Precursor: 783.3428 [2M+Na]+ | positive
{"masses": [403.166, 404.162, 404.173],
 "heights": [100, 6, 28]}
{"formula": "C19H28N2O4S", "precursor_ion": "C38H56N4NaO8S2+", "fragments": "403.166 C19H28N2NaO4S+", "rdbe": "7", "instrument": "Bruker timsTOF Pro 2", "collision_energy": "20 eV", "ccs": "285.2"}
